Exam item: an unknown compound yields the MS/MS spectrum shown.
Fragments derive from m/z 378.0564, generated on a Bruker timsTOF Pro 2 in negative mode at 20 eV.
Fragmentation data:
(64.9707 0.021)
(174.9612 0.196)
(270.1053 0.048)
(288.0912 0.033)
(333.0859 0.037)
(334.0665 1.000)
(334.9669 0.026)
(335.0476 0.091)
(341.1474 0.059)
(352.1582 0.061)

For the [M-H]- case the neutral comes to 378.0564 + 1.0073 = 379.0637 Da.
formula_candidates=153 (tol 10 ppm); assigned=C18H18ClNO4S; error=-2.2 ppm; rdbe=10
Observed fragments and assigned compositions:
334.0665 C17H17ClNO2S-, loss of carbon dioxide (CO2)
174.9612 C6H4ClO2S-, loss of C12H13NO2
Compound: O=C(O)C1(c2ccccc2)CCN(S(=O)(=O)c2cccc(Cl)c2)CC1; Formula: C18H18ClNO4S
